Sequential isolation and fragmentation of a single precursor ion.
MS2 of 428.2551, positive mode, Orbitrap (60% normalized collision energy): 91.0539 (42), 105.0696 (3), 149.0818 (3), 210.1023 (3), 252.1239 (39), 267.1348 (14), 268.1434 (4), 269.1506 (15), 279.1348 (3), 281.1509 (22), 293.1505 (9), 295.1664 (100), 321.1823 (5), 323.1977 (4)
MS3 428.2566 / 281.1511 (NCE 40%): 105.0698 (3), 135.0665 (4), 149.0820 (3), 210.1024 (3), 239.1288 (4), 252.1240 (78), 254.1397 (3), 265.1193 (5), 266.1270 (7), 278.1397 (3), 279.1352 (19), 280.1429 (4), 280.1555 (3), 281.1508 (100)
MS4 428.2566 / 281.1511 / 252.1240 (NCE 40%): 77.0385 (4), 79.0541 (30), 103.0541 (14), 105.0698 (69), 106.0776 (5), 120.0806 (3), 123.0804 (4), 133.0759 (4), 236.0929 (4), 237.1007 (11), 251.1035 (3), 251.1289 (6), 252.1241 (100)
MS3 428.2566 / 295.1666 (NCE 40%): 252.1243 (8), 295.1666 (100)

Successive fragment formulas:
C25H30N7+, minus C10H13N gives C15H17N6+, minus CH3N gives C14H14N5+
C25H30N7+, minus C9H11N gives C16H19N6+
- Ionized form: [M+H]+
- Neutral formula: C25H29N7
- Give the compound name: 6-(4-benzylpiperazin-1-yl)-N-(3,4-dimethylphenyl)-1-methyl-1H-pyrazolo[3,4-d]pyrimidin-4-amine
- Suggested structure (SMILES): Cc1ccc(Nc2nc(N3CCN(Cc4ccccc4)CC3)nc3c2cnn3C)cc1C
